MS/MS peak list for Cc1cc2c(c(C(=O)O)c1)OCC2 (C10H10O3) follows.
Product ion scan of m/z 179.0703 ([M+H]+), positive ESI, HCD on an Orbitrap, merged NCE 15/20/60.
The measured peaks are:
161.060 100 C10H9O2+
79.054 24 C6H7+
95.049 17
105.070 14 C8H9+
103.054 13 C8H7+
179.070 8 C10H11O3+
101.003 3 C7HO+
118.041 3 C8H6O+
